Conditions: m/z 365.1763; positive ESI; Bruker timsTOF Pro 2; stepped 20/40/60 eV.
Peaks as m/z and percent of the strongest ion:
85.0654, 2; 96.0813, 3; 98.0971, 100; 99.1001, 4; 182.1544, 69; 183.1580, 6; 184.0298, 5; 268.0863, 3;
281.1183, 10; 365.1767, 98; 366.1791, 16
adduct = [M+H]+
formula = C16H24N6O2S
smiles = Cc1nn2c(SCC3CCN(C(=O)C(C)(C)C)CC3)nnc2nc1O
